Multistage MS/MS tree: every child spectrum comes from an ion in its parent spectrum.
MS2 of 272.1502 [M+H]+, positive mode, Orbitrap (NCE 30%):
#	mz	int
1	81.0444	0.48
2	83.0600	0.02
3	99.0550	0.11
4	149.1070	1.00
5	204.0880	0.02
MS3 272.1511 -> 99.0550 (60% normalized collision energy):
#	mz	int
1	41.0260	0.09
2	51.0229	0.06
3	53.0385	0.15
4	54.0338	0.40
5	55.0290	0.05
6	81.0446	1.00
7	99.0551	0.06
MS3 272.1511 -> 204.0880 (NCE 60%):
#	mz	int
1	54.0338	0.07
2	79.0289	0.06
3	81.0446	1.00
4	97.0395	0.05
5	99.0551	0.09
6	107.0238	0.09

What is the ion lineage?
C14H18N5O+ -(C5H8)-> C9H10N5O+
Q: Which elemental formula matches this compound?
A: C14H17N5O
Q: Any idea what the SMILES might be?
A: O=C(NCc1ccn(C2CCCC2)n1)c1cncnc1
